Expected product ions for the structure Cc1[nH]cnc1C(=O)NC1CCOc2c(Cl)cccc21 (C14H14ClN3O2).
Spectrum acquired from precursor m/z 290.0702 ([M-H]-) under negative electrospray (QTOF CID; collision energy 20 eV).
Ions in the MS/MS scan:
tall (>30%): 124.051 [C5H6N3O-] / 182.038 [C9H9ClNO-] / 290.070 [C14H13ClN3O2-]
medium (5-30%): 154.007 [C7H5ClNO-] / 208.017 [C10H7ClNO2-] / 262.039 [C12H9ClN3O2-]
short (<5%): 126.995 [C6H4ClO-] / 162.067 [C8H8N3O-]
